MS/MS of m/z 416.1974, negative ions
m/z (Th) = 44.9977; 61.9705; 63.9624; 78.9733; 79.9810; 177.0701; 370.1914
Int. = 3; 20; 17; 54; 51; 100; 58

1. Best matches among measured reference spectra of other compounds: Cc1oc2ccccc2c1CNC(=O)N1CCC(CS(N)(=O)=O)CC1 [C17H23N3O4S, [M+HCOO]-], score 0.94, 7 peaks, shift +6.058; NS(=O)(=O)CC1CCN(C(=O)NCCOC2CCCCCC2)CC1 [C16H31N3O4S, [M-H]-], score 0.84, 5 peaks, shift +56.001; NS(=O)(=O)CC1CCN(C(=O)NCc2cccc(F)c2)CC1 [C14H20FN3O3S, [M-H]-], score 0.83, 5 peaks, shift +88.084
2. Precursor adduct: [M+HCOO]-
3. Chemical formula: C16H29N5O3S
4. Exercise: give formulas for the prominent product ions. 370.1914 C16H28N5O3S-, 177.0701 C6H13N2O2S-, 78.9733 HNO2S-
5. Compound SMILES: CCc1c(CNC(=O)N2CCC(CS(N)(=O)=O)CC2)c(CC)nn1C
6. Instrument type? Orbitrap ID-X, MSn scans merged into one pseudo-MS2
7. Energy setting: NCE 15/20/40/60 merged
